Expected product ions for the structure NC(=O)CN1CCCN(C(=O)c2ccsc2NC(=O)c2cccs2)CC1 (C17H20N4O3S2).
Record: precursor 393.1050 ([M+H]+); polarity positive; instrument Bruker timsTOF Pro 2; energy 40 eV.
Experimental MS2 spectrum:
w (<5%):
112.9860 115.0866 [C5H11N2O+] 82.0653 [C5H8N+] 70.0651 [C4H8N+] 84.0807 [C5H10N+]
m (5-30%):
151.9806 [C6H2NO2S+] 237.9809
s (>30%):
235.9842 [C10H6NO2S2+] 110.9903 [C5H3OS+] 113.1076 [C6H13N2+] 158.1296 [C7H16N3O+]
Ion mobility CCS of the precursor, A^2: 184.9
